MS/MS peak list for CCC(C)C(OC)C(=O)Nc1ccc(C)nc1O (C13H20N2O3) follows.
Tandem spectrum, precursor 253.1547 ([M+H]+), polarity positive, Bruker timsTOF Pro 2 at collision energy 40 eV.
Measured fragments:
SHORT (<5%): m/z 151.0504	137.0715	123.0558	92.0375
MEDIUM (5-30%): m/z 135.0559	101.0968	95.0615	80.0504	69.0709
TALL (>30%): m/z 125.0714	124.0638	107.0611
